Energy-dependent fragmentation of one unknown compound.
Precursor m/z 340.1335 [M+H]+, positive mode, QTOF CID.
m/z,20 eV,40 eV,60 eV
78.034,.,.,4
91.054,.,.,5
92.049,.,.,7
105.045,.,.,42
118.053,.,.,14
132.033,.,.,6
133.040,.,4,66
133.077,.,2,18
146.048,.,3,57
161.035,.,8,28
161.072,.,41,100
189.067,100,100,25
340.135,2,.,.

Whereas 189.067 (C10H9N2O2+) is the most intense fragment under gentle conditions, 161.072 (C9H9N2O+) prevails under harsh ones.
Q: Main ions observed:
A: 189.067 C10H9N2O2+; 161.072 C9H9N2O+; 161.035 C8H5N2O2+; 146.048 C8H6N2O+; 133.077 C8H9N2+; 133.040 C7H5N2O+; 118.053 C7H6N2+; 105.045 C6H5N2+
Q: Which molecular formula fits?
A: C15H21N3O4S
Q: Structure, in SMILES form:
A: c1c(C(=O)N(C)CCS(=O)(=O)CC)ccc2[nH]c(=O)n(CC)c12
